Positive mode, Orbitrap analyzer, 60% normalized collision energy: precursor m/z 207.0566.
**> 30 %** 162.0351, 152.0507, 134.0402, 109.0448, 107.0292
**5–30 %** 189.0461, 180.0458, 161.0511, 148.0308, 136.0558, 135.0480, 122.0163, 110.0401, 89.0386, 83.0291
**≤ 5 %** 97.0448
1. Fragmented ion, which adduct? [M+H]+
2. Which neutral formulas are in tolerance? C10H7FN2O2 (+0.8 ppm), C12H11ClO (-2.5 ppm), C7H11ClF4 (+3.8 ppm); 7 CHNOPSFCl formulas within 5 ppm
3. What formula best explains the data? C10H7FN2O2
4. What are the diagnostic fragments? 109.0448 = fluorobenzyl
5. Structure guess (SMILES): c1cc(F)cc(C(=O)O)c1-n1ccnc1
